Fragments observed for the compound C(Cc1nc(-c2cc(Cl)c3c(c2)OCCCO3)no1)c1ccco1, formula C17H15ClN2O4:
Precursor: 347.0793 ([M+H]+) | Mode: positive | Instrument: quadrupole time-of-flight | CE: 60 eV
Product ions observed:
strong (>30%): 81.034 [C5H5O+]
medium (5-30%): 91.055 99.000 [C5H4Cl+] 112.979 [C5H2ClO+] 140.974 [C6H2ClO2+]
weak (<5%): 154.989 [C7H4ClO2+] 225.043 [C10H10ClN2O2+]
